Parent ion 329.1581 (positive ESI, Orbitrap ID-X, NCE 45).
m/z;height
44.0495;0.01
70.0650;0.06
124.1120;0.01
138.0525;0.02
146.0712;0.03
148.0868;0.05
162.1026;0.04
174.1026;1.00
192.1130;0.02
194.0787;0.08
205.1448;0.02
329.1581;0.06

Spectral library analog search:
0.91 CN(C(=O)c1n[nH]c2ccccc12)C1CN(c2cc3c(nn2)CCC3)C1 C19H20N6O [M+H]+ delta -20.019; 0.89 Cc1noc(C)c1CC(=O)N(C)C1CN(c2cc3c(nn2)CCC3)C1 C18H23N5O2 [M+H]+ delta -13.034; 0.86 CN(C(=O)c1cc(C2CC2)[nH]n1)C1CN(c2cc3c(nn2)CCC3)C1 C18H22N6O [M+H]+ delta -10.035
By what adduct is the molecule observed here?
[M+H]+
Formula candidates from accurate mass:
C9H21FN6O6 (+0.5 ppm), C15H19F3N4O (-0.8 ppm), C12H26ClFN4OS (+2.5 ppm), C10H22F2N6O2S (+4.6 ppm); 24 CHNOPSFCl formulas within 5 ppm
Formula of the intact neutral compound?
C15H19F3N4O
Annotated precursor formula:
C15H20F3N4O+
Top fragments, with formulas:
194.0787 C8H11F3NO+; 174.1026 C10H12N3+; 162.1026 C9H12N3+; 148.0868 C8H10N3+; 70.0650 C4H8N+
Give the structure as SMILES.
CN(C(=O)CCC(F)(F)F)C1CN(c2cc3c(nn2)CCC3)C1
